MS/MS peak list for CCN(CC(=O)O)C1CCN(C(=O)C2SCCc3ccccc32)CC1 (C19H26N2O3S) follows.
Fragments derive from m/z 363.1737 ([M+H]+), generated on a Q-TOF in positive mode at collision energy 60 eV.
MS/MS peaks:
(84.0810,9.2)  (91.0549,5.4)  (115.0550,84.1)  (134.0193,5.4)  (149.0428,100.0)  (151.0382,5.1)
